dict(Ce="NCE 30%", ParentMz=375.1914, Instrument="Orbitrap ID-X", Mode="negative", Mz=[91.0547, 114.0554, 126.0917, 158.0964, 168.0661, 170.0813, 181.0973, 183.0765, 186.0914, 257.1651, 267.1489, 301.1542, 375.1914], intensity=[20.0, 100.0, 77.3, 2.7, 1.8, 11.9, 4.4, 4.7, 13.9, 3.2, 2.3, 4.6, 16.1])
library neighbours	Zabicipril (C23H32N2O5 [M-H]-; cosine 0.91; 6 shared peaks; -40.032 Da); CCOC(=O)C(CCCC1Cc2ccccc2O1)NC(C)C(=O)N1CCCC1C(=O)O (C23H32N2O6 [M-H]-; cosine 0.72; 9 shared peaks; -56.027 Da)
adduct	[M-H]-
neutral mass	376.1998
candidate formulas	C16H32F3O4P (-0.9 ppm), C20H28N2O5 (-3.0 ppm), C16H24F4N6 (-3.1 ppm), C16H29F5N2S (+4.0 ppm), C26H26F2 (-4.2 ppm); 32 CHNOPSFCl formulas within 5 ppm
formula	C20H28N2O5
smiles	c1ccc(CCC(NC(C)C(=O)N2CCCC2C(=O)O)C(=O)OCC)cc1
name	enalapril
